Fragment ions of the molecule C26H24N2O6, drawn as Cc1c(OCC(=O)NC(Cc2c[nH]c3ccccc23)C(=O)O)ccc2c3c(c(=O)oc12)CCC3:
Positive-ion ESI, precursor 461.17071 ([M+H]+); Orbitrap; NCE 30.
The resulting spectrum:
strong (>30%): 130.06520 [C9H8N+] 188.07088 [C11H10NO2+] 200.09467 [C12H12N2O+] 415.16629 [C25H23N2O4+]
medium (5-30%): 144.08095 [C10H10N+] 146.06020 159.09183 [C10H11N2+] 170.06026 [C11H8NO+] 171.09196 [C11H11N2+] 182.08403 [C12H10N2+] 183.09193 [C12H11N2+] 185.07117 [C11H9N2O+] 199.08684 [C12H11N2O+] 217.08719 [C13H13O3+] 229.08627 [C14H13O3+] 274.10776 [C15H16NO4+]
weak (<5%): 158.08412 [C10H10N2+] 184.07596 [C12H10NO+] 257.08121 [C15H13O4+] 284.09210 [C16H14NO4+]
